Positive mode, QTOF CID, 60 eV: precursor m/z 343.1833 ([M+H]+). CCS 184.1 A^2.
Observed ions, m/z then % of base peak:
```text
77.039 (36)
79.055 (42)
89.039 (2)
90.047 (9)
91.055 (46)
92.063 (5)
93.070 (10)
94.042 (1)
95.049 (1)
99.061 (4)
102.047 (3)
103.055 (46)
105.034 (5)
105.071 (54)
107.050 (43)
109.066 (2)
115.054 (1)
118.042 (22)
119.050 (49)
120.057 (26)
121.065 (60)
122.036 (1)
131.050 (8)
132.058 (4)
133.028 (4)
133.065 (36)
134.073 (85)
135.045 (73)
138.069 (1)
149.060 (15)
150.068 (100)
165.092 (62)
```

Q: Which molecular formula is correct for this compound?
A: C17H24F2N2O3
Q: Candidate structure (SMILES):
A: c1cc(OC)c(OC)cc1C(C)NC(=O)NC1CCC(F)(F)CC1
Q: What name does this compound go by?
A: 1-(4,4-difluorocyclohexyl)-3-[1-(3,4-dimethoxyphenyl)ethyl]urea
